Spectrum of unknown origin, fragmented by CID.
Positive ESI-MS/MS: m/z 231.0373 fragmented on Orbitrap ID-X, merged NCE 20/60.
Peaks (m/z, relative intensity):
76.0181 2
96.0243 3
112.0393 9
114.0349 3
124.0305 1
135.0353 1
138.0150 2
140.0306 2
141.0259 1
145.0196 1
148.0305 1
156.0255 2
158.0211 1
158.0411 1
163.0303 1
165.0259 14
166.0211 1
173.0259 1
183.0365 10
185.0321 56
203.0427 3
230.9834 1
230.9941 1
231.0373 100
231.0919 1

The [M+H]+ assignment implies a neutral mass of 231.0373 - 1.0073 = 230.0300 Da.
Within 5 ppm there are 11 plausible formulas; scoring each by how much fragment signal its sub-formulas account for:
C9H5F3N2O2 -1.3 ppm, 96%
C7H10N4OS2 +1.8 ppm, 23%
C5H11ClN2O6 -2.3 ppm, 52%
C12H4F2N2O +3.7 ppm, 39%
m/z 183.0365 is explained by C9H5F3N2O2 as C8H5F2N2O+; no subformula of C5H11ClN2O6 matches it.
Fragment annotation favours C9H5F3N2O2, with a -1.3 ppm error and RDBE of 7.
Diagnostic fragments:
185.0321 C8H4F3N2+, loss of formic acid (or H2O + CO) (CH2O2)
183.0365 C8H5F2N2O+, loss of CHFO
165.0259 C8H3F2N2+, loss of CH3FO2
Annotation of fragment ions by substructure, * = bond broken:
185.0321 *c1cccn2cc(C(F)(F)F)nc12
Best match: O=C(O)c1cccn2cc(C(F)(F)F)nc12 [C9H5F3N2O2]
